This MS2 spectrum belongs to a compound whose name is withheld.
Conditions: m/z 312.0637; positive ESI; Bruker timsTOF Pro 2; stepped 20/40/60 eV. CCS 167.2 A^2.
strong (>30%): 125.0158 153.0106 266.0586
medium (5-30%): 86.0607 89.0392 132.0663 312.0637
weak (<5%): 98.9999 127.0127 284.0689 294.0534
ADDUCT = [M+H]+
FORMULA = C14H14ClNO5
SMILES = O=C(O)C1COCCN1C(=O)C1Cc2cc(Cl)ccc2O1
